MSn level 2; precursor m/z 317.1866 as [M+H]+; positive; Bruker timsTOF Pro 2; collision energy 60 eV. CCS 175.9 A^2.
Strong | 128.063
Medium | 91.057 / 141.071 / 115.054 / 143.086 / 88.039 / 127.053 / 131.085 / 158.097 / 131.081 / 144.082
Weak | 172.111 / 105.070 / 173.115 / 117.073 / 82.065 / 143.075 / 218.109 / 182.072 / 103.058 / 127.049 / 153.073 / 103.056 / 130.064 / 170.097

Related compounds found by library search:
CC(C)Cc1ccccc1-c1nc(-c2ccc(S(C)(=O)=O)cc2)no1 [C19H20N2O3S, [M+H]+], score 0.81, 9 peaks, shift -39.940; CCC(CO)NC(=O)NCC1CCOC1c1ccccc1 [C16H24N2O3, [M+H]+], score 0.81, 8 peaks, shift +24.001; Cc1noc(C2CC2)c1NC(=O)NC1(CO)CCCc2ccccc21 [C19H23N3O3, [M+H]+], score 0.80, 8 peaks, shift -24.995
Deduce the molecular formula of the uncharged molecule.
C18H24N2O3
Can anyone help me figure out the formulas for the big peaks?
143.086 C11H11+, 141.071 C11H9+, 128.063 C10H8+, 115.054 C9H7+, 88.039 C3H6NO2+
To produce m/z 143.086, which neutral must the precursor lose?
C7H14N2O3
Write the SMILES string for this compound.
NC(=O)C1(c2ccccc2)CCN(C(=O)COCC2CC2)CC1
